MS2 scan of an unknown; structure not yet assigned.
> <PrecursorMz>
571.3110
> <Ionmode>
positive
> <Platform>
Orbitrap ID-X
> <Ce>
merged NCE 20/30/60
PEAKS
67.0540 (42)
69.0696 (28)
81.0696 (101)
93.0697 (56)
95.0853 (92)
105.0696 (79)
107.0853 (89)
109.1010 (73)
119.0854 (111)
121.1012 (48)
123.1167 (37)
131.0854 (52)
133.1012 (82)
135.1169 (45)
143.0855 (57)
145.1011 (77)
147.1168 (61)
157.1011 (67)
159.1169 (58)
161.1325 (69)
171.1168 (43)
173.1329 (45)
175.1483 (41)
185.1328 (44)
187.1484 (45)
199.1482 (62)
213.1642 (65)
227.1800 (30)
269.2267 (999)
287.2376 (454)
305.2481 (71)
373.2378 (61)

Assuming [M+H]+, what neutral mass results? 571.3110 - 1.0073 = 570.3037 Da.
Got 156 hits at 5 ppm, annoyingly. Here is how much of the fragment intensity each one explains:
C23H39FN10O6 -0.1 ppm, 100%
C29H46O11 -0.5 ppm, 100%
C24H43N8O6P -1.0 ppm, 100%
Result: C29H46O11 (-0.5 ppm, RDBE 7). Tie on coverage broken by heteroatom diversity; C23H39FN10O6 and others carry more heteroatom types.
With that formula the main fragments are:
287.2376 C20H31O+, loss of C9H16O10
269.2267 C20H29+, loss of C9H18O11
145.1011 C11H13+, loss of C18H34O11
133.1012 C10H13+, loss of C19H34O11
119.0854 C9H11+, loss of C20H36O11
107.0853 C8H11+, loss of C21H36O11
105.0696 C8H9+, loss of C21H38O11
95.0853 C7H11+, loss of C22H36O11
81.0696 C6H9+, loss of C23H38O11
Cleaved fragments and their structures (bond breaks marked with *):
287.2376 *CC=C(C)CCC1C(=C)C(*)CC2C(C)(C)C(O)CCC12C
81.0696 *CC=C(C)CC*
Verdict: C=C1C(OC2OC(CO)C(O)C(O)C2O)CC2C(C)(C)C(O)CCC2(C)C1CCC(C)=CCOC(=O)CC(=O)O (formula C29H46O11).
